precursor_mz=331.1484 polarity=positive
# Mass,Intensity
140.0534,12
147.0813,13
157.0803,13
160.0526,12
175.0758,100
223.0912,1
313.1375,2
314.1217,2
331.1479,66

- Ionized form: [M+H]+
- Neutral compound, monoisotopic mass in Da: 330.1402
- Identify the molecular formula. C18H22N2O2S
- Major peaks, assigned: 175.0758 C11H11O2+, 160.0526 C10H8O2+, 157.0803 C7H13N2S+, 147.0813 C10H11O+, 140.0534 C7H10NS+
- Precursor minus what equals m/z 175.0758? C7H12N2S
- What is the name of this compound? rac-(1R,2R)-2-(2-methoxyphenyl)-N-{[4-(propan-2-yl)-1,3-thiazol-2-yl]methyl}cyclopropane-1-carboxamide
- Give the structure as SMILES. n1c(C(C)C)csc1CNC(=O)C1CC1c1ccccc1OC
- MS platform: Bruker timsTOF Pro 2
- CE: 20 eV
- Collision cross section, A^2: 182.0
